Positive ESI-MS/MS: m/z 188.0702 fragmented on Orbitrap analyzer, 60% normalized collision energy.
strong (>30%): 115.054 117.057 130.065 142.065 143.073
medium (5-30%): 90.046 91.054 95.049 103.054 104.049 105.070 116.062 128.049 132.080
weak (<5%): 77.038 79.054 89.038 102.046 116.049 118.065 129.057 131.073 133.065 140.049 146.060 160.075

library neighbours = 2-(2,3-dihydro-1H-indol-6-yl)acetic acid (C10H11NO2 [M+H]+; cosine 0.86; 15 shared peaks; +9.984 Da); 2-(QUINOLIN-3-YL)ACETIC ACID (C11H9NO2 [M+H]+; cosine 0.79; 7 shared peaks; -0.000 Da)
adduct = [M+H-H2O]+
formula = C11H11NO3
neutral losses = CH2O2 (formic acid (or H2O + CO)) to 142.065, C2H4O2 (acetic acid) to 128.049
smiles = O=C(O)Cn1cc(CO)c2ccccc21
